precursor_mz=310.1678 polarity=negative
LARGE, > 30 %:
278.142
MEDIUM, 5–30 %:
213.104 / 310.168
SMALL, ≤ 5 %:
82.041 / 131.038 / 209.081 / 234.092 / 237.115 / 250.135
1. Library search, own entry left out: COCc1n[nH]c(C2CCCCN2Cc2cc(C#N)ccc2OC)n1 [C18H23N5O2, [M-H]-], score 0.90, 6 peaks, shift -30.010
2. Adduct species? [M-H]-
3. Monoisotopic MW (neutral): 311.1746
4. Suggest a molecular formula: C17H21N5O
5. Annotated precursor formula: C17H20N5O-
6. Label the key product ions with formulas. 278.142 C16H16N5-; 213.104 C13H13N2O-; 82.041 C3H4N3-
7. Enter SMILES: COc1ccc(C#N)cc1CN1CCCCC1c1n[nH]c(C)n1
8. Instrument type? Bruker timsTOF Pro 2
9. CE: 20 eV
10. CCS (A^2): 175.5
